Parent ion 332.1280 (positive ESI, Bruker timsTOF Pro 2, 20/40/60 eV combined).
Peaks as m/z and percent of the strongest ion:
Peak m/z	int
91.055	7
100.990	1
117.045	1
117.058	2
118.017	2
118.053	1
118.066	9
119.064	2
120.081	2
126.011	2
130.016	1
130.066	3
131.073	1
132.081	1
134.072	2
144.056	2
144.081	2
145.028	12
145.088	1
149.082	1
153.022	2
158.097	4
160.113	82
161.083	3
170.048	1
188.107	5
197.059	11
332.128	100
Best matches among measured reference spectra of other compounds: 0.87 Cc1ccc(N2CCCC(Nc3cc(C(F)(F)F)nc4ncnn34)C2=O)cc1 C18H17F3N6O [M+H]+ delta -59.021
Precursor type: [M+H]+
Exact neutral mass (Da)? 331.1200
Elemental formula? C16H18ClN5O
Structure, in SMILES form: Cc1ccccc1N1CCCC(Nc2ncnc(N)c2Cl)C1=O
